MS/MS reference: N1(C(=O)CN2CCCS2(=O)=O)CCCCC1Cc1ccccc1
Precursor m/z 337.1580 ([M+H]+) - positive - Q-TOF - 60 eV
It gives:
68.0495   3 C4H6N+
70.0651   32 C4H8N+
91.0545   56 C7H7+
105.0699   2 C8H9+
115.0543   10 C9H7+
117.0704   20 C9H9+
129.0702   3 C10H9+
131.0858   2 C10H11+
134.0274   100 C4H8NO2S+
136.0234   6
Ion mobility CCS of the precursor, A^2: 173.3
